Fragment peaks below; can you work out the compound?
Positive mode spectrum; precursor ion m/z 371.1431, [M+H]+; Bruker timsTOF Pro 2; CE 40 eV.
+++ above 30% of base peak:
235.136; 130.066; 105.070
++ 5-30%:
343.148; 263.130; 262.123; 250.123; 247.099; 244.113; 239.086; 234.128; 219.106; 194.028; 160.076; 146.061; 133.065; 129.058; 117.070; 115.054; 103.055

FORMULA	C20H22N2O3S
SMILES	N1(C(=O)C2Cc3ccccc32)CCc2c(cccc2S(=O)(=O)N(C)C)C1
NAME	2-{bicyclo[4.2.0]octa-1,3,5-triene-7-carbonyl}-N,N-dimethyl-1,2,3,4-tetrahydroisoquinoline-5-sulfonamide
